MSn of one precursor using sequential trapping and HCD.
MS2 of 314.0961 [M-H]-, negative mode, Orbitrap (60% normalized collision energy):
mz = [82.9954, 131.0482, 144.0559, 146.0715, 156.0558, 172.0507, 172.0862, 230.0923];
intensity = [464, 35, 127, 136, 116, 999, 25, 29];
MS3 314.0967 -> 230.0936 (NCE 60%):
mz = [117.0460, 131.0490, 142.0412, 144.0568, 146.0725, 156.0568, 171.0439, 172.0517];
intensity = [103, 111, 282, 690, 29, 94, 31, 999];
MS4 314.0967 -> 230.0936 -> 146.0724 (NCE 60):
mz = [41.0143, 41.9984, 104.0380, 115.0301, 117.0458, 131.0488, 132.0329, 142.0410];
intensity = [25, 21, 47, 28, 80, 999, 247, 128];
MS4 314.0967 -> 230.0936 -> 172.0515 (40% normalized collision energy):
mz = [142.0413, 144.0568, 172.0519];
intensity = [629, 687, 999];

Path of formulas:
C16H16N3O2S- -(C4H4S)-> C12H12N3O2- -(C4H4O2)-> C8H8N3-
C16H16N3O2S- -(C4H4S)-> C12H12N3O2- -(C3H6O)-> C9H6N3O-
Q: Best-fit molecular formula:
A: C16H17N3O2S
Q: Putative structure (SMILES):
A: O=C(Cn1c(NCCCO)nc2ccccc21)c1cccs1
